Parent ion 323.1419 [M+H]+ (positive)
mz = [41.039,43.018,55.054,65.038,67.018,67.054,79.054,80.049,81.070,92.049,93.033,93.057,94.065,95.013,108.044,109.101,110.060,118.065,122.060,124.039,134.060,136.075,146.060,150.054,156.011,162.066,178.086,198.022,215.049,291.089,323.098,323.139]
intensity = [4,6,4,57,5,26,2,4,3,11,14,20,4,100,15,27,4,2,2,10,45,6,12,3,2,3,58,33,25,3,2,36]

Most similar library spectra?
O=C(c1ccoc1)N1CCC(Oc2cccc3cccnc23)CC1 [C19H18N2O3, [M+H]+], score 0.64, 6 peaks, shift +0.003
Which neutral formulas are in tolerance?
C16H22N2O3S (-1.5 ppm), C10H21F3N2O6 (-1.7 ppm), C16H19F5O (-3.1 ppm), C8H21ClF2N6O3 (+4.5 ppm); 22 CHNOPSFCl formulas within 5 ppm
Formula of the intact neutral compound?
C16H22N2O3S
Functional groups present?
amide, sulfonamide, benzene ring
Inferred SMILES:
CC(=O)Nc1ccc(S(=O)(=O)NCC2CC3CCC2C3)cc1
MS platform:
Orbitrap ID-X, MSn scans merged into one pseudo-MS2
Energy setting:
stepped or merged NCE 20/30/40/60
